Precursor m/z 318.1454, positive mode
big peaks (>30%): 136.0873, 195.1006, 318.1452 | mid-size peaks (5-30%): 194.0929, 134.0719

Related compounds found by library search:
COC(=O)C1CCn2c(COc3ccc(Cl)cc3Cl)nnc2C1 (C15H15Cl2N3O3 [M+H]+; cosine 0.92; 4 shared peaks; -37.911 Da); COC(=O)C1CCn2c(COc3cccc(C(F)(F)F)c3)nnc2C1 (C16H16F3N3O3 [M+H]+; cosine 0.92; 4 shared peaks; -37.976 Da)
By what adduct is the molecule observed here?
[M+H]+
Deduce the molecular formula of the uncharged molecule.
C16H19N3O4
Fragmentation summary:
194.0929 C9H12N3O2+, 136.0873 C7H10N3+, 134.0719 C7H8N3+
Sum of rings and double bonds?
9
Annotated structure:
n12c(nnc1COc1ccc(OC)cc1)CCC(C(=O)OC)C2
Which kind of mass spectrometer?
Bruker timsTOF Pro 2
Collision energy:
stepped 20/40/60 eV
CCS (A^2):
176.9
